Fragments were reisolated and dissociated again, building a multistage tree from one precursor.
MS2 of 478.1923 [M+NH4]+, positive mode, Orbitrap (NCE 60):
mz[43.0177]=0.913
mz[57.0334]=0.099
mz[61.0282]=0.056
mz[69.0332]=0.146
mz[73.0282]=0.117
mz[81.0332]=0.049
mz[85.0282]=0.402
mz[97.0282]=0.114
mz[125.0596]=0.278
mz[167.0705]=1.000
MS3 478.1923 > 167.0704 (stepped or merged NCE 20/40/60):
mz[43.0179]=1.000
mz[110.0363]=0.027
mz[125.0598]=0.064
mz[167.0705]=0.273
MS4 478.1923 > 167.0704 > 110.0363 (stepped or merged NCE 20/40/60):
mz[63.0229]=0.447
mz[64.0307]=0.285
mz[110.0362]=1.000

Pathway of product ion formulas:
C20H32NO12+ -(C11H21NO9)-> C9H11O3+ -(C3H5O)-> C6H6O2+
Provide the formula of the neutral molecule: C20H28O12
Inferred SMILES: COc1cc(C(C)=O)ccc1OC1OC(COC2OCC(O)C(O)C2O)C(O)C(O)C1O
Q: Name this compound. Neolloydosin
